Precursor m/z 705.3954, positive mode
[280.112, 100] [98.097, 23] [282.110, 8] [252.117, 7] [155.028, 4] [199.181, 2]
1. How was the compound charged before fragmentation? [2M+H]+
2. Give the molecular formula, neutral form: C17H28N4O2S
3. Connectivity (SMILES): CCN(CC)C(=O)C1(NC(=O)Nc2nc(C)c(C)s2)CCCCC1
4. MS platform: Bruker timsTOF Pro 2
5. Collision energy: 40 eV
6. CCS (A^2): 268.1
